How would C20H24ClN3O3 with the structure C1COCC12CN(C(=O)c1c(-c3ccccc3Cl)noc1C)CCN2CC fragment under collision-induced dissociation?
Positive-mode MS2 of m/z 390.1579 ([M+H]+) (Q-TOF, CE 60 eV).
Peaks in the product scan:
83.0504:49 111.0005:117 114.0349:23 123.0004:133 150.0112:659 165.1035:23 176.0277:28 177.0226:69 178.0066:999 193.0768:29 194.0841:29 223.0873:31 249.0793:60 273.0802:29
